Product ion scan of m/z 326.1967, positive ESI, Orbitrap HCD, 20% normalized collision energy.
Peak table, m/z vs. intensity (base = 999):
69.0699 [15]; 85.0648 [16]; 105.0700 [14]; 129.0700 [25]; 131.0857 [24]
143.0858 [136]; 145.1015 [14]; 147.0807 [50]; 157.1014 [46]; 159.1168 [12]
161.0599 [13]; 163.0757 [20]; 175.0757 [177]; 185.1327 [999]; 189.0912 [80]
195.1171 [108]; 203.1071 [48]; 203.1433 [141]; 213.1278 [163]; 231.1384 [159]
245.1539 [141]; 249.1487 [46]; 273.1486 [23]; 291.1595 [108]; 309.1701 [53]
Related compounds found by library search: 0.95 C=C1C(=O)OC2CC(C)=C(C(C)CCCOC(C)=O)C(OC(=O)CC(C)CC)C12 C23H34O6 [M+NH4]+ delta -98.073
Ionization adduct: [M+NH4]+
Neutral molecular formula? C17H24O5
Natural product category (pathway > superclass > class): Terpenoids; Sesquiterpenoids
What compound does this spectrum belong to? Inulicin
Resolved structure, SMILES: C=C1C(=O)OC2CC(C)=C(C(C)CCCOC(C)=O)C(O)C12
Which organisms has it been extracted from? Pentanema britannicum, Inula japonica
